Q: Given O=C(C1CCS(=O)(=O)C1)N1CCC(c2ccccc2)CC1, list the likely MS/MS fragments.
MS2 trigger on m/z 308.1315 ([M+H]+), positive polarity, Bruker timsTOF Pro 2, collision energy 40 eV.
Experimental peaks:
abundant, over 30%: m/z 162.1284
less abundant, 5 to 30%: m/z 129.0011,84.0810,147.0112,85.0110
low abundance, up to 5%: m/z 145.1017,91.0547,216.1390,117.0707
CCS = 174.7
